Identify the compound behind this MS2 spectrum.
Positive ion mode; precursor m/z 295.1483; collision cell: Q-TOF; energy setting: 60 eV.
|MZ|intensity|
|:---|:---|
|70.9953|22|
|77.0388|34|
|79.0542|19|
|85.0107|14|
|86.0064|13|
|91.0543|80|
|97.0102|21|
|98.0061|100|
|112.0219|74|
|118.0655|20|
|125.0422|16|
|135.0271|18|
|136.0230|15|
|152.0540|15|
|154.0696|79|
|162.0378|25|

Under [M+H]+, neutral M equals 295.1483 - 1.0073 = 294.1410 Da.
Entry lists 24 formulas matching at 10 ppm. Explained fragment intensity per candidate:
C15H22N2O2S +2.8 ppm, 100%
C8H19FN8OS +8.0 ppm, 93%
C10H20F2N6S -9.5 ppm, 86%
Since C15H22N2O2S explains more fragment intensity than any rival, it was chosen (+2.8 ppm, RDBE 6).
Product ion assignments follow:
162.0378 C9H8NS+, loss of C6H15NO2
154.0696 C8H12NS+, loss of C7H11NO2
112.0219 C5H6NS+, loss of C10H17NO2
98.0061 C4H4NS+, loss of C11H19NO2
77.0388 C6H5+, loss of C9H18N2O2S
Assign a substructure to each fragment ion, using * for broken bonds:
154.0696 *c1scnc1C1CCCC1
With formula C15H22N2O2S, the structure that explains the spectrum is O=C(NCC(O)C1CCC1)c1scnc1C1CCCC1.
